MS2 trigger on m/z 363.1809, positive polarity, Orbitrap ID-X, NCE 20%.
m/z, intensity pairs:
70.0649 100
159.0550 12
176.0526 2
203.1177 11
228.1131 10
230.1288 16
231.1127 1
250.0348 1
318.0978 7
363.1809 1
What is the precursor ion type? [M+H]+
Formula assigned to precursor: C21H23N4O2+
Interpret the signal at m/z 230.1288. C13H16N3O+
Neutral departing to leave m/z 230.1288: C8H7NO
What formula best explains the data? C21H22N4O2
RDBE: 13
Putative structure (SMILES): Cc1ccc(NC(=O)N2CCCC2c2nc(-c3ccccc3C)no2)cc1
Any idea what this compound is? N-(4-methylphenyl)-2-[3-(2-methylphenyl)-1,2,4-oxadiazol-5-yl]pyrrolidine-1-carboxamide
